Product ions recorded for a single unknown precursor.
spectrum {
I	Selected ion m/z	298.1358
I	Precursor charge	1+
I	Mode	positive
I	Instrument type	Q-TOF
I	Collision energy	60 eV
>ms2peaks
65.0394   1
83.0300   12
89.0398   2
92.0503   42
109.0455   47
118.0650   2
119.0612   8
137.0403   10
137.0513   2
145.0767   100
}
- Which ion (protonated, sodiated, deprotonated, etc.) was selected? [M+H]+
- What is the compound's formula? C17H16FN3O
- Compound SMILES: Cc1ccc(C(=O)NCCc2nc3ccccc3[nH]2)cc1F
